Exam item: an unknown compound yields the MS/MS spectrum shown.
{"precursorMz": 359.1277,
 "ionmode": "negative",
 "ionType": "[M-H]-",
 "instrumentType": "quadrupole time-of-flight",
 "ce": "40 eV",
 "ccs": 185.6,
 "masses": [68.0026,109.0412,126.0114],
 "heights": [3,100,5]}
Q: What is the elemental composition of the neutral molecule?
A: C18H21ClN4O2
Q: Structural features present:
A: amide, secondary amine, benzene ring, aryl chloride
Q: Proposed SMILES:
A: O=C(CNC1(c2noc(C3CC3)n2)CCCC1)Nc1ccc(Cl)cc1
